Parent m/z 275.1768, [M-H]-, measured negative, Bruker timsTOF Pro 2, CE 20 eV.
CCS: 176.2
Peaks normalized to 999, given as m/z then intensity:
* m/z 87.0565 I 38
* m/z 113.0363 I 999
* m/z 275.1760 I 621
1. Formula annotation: C16H24N2O2
2. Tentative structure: CC(C)Cc1ccc(C(C)C(=O)NC(C)C(N)=O)cc1
